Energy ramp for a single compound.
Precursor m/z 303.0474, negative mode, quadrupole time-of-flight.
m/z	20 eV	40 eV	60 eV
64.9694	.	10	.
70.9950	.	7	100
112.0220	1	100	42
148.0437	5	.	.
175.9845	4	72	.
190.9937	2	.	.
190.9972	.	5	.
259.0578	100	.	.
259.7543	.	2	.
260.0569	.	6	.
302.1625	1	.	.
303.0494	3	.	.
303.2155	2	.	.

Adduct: [M-H]-
Fragments: 259.0578 C10H15N2O2S2-, 175.9845 C5H6NO2S2-, 112.0220 C5H6NS-
Formula: C11H16N2O4S2
Smiles: Cc1nc(C)c(S(=O)(=O)N2CC(C)C(C(=O)O)C2)s1
Name: rac-(3R,4R)-1-[(2,4-dimethyl-1,3-thiazol-5-yl)sulfonyl]-4-methylpyrrolidine-3-carboxylic acid
